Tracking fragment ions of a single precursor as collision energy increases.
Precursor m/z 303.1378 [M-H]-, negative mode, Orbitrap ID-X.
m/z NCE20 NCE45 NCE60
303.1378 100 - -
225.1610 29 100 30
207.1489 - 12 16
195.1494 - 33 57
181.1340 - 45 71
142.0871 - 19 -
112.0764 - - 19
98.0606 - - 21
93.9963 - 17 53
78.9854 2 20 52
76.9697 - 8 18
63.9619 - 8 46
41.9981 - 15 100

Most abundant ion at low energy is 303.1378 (C13H23N2O4S-); at high energy it is 41.9981 (CNO-).
1. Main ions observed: 225.1610 C12H21N2O2-, 207.1489 C12H19N2O-, 195.1494 C11H19N2O-, 181.1340 C10H17N2O-, 142.0871 C7H12NO2-, 112.0764 C6H10NO-, 98.0606 C5H8NO-, 93.9963 CH4NO2S-
2. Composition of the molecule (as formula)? C13H24N2O4S
3. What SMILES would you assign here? CC1CC(C(=O)NC2CCCN(S(C)(=O)=O)C2)CCO1
